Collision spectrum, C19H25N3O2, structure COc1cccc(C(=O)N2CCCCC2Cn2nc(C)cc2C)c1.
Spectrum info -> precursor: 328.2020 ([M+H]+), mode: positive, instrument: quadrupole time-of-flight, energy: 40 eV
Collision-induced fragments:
**s above 30% of base peak** 232.1338 / 135.0444
**m 5-30%** 107.0495 / 121.0652
**w below 5%** 217.1100
CCS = 179.8
